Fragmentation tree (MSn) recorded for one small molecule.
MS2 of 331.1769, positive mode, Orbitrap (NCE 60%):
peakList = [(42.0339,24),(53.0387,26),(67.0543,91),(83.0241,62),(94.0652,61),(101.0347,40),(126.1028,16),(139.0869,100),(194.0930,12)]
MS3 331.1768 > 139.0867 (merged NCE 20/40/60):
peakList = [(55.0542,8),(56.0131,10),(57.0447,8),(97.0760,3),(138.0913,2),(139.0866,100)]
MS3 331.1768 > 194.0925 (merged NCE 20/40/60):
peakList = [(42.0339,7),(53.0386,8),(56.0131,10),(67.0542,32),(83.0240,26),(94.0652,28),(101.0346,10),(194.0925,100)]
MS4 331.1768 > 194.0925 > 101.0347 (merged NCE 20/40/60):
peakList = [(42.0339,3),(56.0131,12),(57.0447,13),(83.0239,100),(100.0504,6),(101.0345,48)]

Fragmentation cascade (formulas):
C17H23N4O3+ -(C10H12N2O2)-> C7H11N2O+
C17H23N4O3+ -(C8H11NO)-> C9H12N3O2+
1. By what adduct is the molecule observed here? [M+H]+
2. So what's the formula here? C17H22N4O3
3. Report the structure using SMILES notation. CCOc1ccc(NC(=O)N2CCCC(c3nnc(C)o3)C2)cc1
